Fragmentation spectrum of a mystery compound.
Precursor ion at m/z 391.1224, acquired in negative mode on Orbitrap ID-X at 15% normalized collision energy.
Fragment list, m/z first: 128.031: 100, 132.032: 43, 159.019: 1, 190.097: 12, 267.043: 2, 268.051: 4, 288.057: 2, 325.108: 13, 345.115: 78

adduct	[M+HCOO]-
formula	C17H16F2N4O2
smiles	CN(C)Cc1noc2ccc(NC(=O)Nc3c(F)cccc3F)cc12
